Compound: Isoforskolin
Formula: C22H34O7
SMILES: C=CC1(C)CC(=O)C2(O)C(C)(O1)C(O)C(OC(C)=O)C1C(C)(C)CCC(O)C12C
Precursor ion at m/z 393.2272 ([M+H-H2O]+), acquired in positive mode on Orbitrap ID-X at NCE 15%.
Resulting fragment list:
{95.0489, 67.7%}(C6H7O+)  {119.0852, 37.8%}(C9H11+)  {175.1478, 100.0%}  {191.1429, 39.9%}(C13H19O+)  {203.1431, 59.4%}(C14H19O+)  {219.1377, 66.4%}(C14H19O2+)  {297.1854, 34.3%}(C20H25O2+)  {315.1960, 59.4%}(C20H27O3+)
{393.2248, 44.2%}
